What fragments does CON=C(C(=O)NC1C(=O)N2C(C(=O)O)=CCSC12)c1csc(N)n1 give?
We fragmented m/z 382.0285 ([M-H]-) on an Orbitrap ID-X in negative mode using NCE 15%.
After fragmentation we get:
Ion m/z:
239.024 195.034 123.997 208.005 282.996 273.032 205.990 163.008
Rel. Int.:
100 19 5 5 2 2 2 2
